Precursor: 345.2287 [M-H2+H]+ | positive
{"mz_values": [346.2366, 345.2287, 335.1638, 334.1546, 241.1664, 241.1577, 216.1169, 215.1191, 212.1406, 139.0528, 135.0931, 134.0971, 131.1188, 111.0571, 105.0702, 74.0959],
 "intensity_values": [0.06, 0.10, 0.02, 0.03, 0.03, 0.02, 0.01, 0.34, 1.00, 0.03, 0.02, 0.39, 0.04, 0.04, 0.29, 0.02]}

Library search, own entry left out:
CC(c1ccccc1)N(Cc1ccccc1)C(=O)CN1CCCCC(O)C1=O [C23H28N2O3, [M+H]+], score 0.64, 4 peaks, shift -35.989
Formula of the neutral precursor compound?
C19H30N4O2
Identify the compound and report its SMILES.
N(C(=O)NCC(=O)N(CC)CC)C1CCN(C(C)c2ccccc2)C1
Instrument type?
Bruker timsTOF Pro 2
Which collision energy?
20 eV
CCS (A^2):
177.6
